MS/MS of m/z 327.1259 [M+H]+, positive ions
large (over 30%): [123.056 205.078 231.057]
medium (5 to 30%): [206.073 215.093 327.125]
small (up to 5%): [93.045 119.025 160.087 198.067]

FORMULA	C17H15FN4O2
SMILES	Cn1ncc(C(=O)Nc2ccc(Oc3cccc(F)c3)nc2)c1C
INSTRUMENT	Bruker timsTOF Pro 2
COLLISION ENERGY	40 eV
CCS	182.2
